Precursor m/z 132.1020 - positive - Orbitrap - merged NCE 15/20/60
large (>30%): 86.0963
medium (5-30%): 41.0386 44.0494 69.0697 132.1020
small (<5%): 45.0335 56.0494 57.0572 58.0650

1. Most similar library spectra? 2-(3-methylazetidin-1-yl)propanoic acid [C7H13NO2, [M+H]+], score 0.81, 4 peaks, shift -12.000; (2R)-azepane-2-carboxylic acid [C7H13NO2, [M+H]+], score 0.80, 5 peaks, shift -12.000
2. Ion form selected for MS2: [M+H]+
3. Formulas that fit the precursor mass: C6H13NO2 (+0.7 ppm)
4. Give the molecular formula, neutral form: C6H13NO2
5. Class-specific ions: 86.0963 = leucine/isoleucine immonium
6. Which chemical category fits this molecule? Organic acids and derivatives > Carboxylic acids and derivatives > Amino acids, peptides, and analogues
7. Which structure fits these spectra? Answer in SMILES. CCC(C)C(N)C(=O)O
8. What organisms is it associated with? Caenorhabditis elegans, Homo sapiens, Escherichia coli, among others
